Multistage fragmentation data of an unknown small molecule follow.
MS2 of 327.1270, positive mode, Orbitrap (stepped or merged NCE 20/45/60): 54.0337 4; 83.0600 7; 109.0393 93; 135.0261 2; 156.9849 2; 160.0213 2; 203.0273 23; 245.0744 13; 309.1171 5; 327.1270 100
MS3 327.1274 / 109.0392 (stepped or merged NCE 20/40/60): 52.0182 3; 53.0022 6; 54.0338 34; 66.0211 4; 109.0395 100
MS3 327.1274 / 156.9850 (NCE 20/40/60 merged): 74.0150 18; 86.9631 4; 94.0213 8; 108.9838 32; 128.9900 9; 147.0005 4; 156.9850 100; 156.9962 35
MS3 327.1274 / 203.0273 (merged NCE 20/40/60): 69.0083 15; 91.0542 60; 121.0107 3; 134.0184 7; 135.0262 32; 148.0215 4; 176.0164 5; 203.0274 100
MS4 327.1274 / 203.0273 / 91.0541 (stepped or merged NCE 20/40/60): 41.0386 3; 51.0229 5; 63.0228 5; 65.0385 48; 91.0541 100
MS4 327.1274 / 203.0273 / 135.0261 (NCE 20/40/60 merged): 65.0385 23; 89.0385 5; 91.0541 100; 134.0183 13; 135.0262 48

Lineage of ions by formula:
C17H19N4OS+, minus C12H14N2S gives C5H5N2O+
C17H19N4OS+, minus C7H12N2 gives C10H7N2OS+
ADDUCT	[M+H]+
FORMULA	C17H18N4OS
SMILES	CC(C)c1ccc(-c2csc(NC(=O)c3ccnn3C)n2)cc1
